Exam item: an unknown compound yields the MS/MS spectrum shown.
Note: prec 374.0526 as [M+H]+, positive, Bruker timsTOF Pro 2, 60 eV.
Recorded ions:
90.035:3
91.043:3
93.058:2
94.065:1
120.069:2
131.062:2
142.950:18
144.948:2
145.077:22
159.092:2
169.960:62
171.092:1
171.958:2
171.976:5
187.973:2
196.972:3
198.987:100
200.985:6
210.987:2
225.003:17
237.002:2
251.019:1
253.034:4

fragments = 253.034 C11H14BrN2+; 225.003 C9H10BrN2+; 198.987 C7H8BrN2+; 171.976 C6H7BrN+; 169.960 C6H5BrN+; 145.077 C9H9N2+; 90.035 C6H4N+
formula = C14H20BrN3O2S
groups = aniline nitrogen; sulfonamide; pyridine; piperidine; aryl bromide
smiles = Cc1nc(N2CCC(N3CCCS3(=O)=O)CC2)ccc1Br
